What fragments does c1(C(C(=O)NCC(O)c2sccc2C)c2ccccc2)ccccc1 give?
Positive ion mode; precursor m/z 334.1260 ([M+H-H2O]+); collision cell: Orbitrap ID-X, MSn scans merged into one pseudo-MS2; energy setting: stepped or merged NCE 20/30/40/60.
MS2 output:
                 M/Z    RelativeIntensity
=========================================
             97.0105                  115
            123.0261                  190
            140.0527                  585
            152.0619                  435
            164.0620                  106
            165.0698                  622
            166.0776                  128
            167.0854                  999
